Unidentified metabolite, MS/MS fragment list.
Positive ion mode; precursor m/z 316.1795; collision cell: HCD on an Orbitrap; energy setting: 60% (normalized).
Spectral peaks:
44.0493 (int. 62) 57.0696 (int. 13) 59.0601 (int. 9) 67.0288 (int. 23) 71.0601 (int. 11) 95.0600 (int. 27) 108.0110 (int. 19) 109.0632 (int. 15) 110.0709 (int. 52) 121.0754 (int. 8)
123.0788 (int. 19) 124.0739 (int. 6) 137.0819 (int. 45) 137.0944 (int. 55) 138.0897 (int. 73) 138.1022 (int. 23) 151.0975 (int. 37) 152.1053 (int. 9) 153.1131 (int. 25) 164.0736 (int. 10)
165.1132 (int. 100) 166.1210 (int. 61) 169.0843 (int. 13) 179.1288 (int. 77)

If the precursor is [M+H]+, then M = 316.1795 - 1.0073 = 315.1722 Da.
11 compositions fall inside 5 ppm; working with C13H25N5O2S (-2.1 ppm; RDBE 4).
Breaking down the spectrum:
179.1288 C9H15N4+, loss of C4H11NO2S
166.1210 C8H14N4+, loss of C5H12NO2S
165.1132 C8H13N4+, loss of C5H13NO2S
151.0975 C7H11N4+, loss of C6H15NO2S
138.0897 C6H10N4+, loss of C7H16NO2S
137.0944 C7H11N3+, loss of C6H15N2O2S
137.0819 C6H9N4+, loss of C7H17NO2S
110.0709 C5H8N3+, loss of C8H18N2O2S
44.0493 C2H6N+, loss of C11H20N4O2S
Pieces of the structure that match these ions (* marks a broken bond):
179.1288 *CCNc1cc(NCC)nc(C)n1
166.1210 *CNc1cc(NCC)nc(C)n1
165.1132 *CNc1cc(NCC)nc(C)n1
151.0975 *Nc1cc(NCC)nc(C)n1
The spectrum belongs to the C13H25N5O2S compound CCCCS(=O)(=O)NCCNc1cc(NCC)nc(C)n1.
